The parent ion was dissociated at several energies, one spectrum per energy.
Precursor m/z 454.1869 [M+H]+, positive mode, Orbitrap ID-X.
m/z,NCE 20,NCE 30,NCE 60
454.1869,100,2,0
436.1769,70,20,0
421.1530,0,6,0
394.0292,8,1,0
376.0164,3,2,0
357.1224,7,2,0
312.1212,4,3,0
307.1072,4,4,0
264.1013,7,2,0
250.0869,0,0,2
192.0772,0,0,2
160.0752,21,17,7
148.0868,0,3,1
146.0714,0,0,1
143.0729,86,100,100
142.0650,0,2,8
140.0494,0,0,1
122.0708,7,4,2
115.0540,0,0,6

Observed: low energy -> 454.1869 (C26H24N5O3+) base peak; high energy -> 143.0729 (C10H9N+) base peak.
1. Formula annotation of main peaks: 436.1769 C26H22N5O2+; 160.0752 C10H10NO+; 143.0729 C10H9N+
2. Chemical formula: C26H23N5O3
3. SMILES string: COc1ccc(NC(=O)c2cc(C)nc3cc(C)nn23)cc1OCc1ccc2ccccc2n1
